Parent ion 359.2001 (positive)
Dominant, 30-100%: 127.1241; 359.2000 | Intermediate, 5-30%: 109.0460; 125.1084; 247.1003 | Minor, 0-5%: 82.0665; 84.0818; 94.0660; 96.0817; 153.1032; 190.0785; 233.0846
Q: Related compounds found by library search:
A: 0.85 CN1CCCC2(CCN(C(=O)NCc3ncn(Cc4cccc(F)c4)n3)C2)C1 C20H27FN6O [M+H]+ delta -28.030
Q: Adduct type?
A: [M+H]+
Q: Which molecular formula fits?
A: C18H23FN6O
Q: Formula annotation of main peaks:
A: 247.1003 C12H12FN4O+; 190.0785 C10H9FN3+; 127.1241 C7H15N2+; 125.1084 C7H13N2+; 109.0460 C7H6F+
Q: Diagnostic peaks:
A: 109.0460 = fluorobenzyl
Q: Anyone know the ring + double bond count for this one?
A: 10
Q: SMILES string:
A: CN1CC2CN(C(=O)NCc3ncn(Cc4cccc(F)c4)n3)CC2C1
Q: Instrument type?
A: Bruker timsTOF Pro 2
Q: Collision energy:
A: stepped 20/40/60 eV
Q: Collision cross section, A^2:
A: 182.6
